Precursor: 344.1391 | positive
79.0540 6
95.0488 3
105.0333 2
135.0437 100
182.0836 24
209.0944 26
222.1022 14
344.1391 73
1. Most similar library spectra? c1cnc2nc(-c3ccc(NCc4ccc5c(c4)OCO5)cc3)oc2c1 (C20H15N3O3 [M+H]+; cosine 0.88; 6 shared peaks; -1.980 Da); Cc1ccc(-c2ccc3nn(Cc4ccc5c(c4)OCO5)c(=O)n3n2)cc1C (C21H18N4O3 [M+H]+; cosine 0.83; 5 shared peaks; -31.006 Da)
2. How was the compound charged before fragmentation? [M+H]+
3. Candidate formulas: C21H17N3O2 (-0.7 ppm), C13H21N5O4S (+1.2 ppm), C11H23FN3O6P (+2.8 ppm), C10H19F6N3O3 (-3.6 ppm), C15H28Cl2FNS (+4.3 ppm); 30 CHNOPSFCl formulas within 5 ppm
4. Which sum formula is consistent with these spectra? C21H17N3O2
5. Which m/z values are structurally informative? 135.0437 = methylenedioxybenzyl or methoxybenzoyl
6. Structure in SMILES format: c1cc(NCc2ccc3c(c2)OCO3)cc(-c2nc3ccccc3[nH]2)c1
7. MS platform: Orbitrap ID-X
8. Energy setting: stepped or merged NCE 20/45/60
